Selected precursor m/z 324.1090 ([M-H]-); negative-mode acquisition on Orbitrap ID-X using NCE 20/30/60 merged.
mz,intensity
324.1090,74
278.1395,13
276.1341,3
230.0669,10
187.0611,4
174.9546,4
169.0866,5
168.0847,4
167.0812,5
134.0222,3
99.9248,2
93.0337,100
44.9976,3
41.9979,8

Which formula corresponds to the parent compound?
C16H15N5O3
Identify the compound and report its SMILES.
O(c1ccccc1)C1CN(C(=O)c2[nH]nc3c(=O)n(C)cnc23)C1
